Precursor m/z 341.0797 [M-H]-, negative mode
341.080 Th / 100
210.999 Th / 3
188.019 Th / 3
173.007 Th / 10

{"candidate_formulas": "C15H19FN2O2S2 (-0.6 ppm), C11H16F2N2O8 (-1.4 ppm), C14H15FN2O7 (+1.9 ppm); 52 CHNOPSFCl formulas within 5 ppm", "formula": "C15H19FN2O2S2", "fragments": "188.019 C7H7FNO2S-, 173.007 C7H6FO2S-", "smiles": "Cc1cc(S(=O)(=O)NCC(c2ccsc2)N(C)C)ccc1F", "instrument": "Orbitrap ID-X", "collision_energy": "NCE 20"}
